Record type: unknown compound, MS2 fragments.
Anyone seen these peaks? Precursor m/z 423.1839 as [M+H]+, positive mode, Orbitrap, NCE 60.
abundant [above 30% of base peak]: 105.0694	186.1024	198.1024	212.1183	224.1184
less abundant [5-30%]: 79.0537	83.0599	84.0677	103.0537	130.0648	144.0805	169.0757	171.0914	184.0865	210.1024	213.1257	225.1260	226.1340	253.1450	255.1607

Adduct [M+H]+ -> M = 423.1839 - 1.0073 = 422.1766 Da
There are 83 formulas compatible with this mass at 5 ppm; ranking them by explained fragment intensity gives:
C20H24F2N4O4 +0.1 ppm, 100%
C18H27ClN8S -0.4 ppm, 100%
C15H22N10O5 -2.0 ppm, 100%
C23H26N4O2S -2.4 ppm, 100%
Peak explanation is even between C23H26N4O2S and C15H22N10O5. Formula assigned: C23H26N4O2S (-2.4 ppm, RDBE 13).
Breaking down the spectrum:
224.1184 C14H14N3+, loss of C9H13NO2S
212.1183 C13H14N3+, loss of C10H13NO2S
198.1024 C12H12N3+, loss of C11H15NO2S
186.1024 C11H12N3+, loss of C12H15NO2S
105.0694 C8H9+, loss of C15H18N4O2S
Fragment-to-structure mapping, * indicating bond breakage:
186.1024 *N(*)c1ccc(-c2ccccc2C)nn1
105.0694 *CCc1ccccc1
All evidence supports C23H26N4O2S with the connectivity Cc1ccccc1-c1ccc(N2CCN(S(=O)(=O)CCc3ccccc3)CC2)nn1.
